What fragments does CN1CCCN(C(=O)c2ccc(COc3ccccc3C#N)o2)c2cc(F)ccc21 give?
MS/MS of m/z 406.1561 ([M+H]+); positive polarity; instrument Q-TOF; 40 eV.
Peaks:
s [above 30% of base peak]: 180.1067 [C10H13FN2+]; 198.0559; 179.0628 [C9H8FN2O+]. m [5-30%]: 151.0680 [C8H8FN2+]; 108.0216; 226.0511 [C13H8NO3+]; 170.0610; 179.0990 [C10H12FN2+]; 205.0787 [C11H10FN2O+]; 288.1280 [C16H17FN2O2+]. w [below 5%]: 207.0940 [C11H12FN2O+]; 95.0502; 150.0643; 164.0759 [C9H9FN2+]; 148.0565 [C9H7FN+]; 165.0465 [C8H6FN2O+]; 259.0892 [C14H12FN2O2+]; 80.0270; 177.0840 [C10H10FN2+]; 259.1249 [C15H16FN2O+].
CCS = 184.9
